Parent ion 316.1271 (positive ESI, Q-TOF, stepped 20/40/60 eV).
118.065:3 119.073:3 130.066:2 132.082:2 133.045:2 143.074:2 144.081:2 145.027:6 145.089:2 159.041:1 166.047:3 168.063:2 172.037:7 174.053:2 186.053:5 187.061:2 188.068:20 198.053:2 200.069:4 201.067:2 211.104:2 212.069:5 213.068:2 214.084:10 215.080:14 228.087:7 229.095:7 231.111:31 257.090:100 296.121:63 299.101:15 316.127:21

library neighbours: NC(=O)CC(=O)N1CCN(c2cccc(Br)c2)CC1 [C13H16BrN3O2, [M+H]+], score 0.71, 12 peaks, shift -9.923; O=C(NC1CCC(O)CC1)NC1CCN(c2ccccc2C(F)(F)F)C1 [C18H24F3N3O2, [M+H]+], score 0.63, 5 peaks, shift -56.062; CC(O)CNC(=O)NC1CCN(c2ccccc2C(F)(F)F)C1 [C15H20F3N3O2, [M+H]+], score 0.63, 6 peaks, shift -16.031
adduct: [M+H]+
neutral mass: 315.1195
formula: C14H16F3N3O2
groups: amide, aniline nitrogen, benzene ring, piperazine, trifluoromethyl
name: 3-oxo-3-{4-[4-(trifluoromethyl)phenyl]piperazin-1-yl}propanamide
smiles: NC(=O)CC(=O)N1CCN(c2ccc(C(F)(F)F)cc2)CC1
